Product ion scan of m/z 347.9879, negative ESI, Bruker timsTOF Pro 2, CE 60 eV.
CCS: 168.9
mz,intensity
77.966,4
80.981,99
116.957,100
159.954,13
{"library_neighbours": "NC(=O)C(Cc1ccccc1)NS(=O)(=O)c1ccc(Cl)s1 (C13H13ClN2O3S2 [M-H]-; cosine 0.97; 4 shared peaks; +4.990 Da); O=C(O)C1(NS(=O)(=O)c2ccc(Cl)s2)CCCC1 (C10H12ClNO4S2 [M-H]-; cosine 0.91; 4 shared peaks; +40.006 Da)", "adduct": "[M-H]-", "neutral_mass": "348.9958", "formula": "C11H12ClN3O4S2", "rdbe": "7", "smiles": "Cc1c(C(NS(=O)(=O)c2ccc(Cl)s2)C(=O)O)cnn1C"}
